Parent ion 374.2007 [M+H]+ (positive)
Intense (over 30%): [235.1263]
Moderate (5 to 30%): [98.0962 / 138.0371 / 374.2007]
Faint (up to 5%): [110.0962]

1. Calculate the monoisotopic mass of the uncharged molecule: 373.1936
2. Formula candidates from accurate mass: C19H27N5OS (-0.6 ppm), C20H28N3O2P (+4.0 ppm), C11H26ClF2N9O (+4.6 ppm); 27 CHNOPSFCl formulas within 5 ppm
3. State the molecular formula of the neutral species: C19H27N5OS
4. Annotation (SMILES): COc1nccnc1N(C)CC1CCN(Cc2nc3c(s2)CCC3)CC1
5. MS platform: Orbitrap ID-X
6. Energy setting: 20% (normalized)
